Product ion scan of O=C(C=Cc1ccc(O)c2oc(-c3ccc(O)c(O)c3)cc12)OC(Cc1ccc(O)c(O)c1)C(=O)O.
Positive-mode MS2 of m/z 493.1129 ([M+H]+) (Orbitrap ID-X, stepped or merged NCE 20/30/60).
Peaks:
STRONG, > 30 %: 111.044 [C6H7O2+] / 119.085 / 139.039 / 221.060 [C15H9O2+] / 295.061 [C17H11O5+] | MEDIUM, 5–30 %: 135.044 [C8H7O2+] / 135.080 / 181.049 [C9H9O4+] / 225.055 [C14H9O3+] / 249.055 [C16H9O3+]
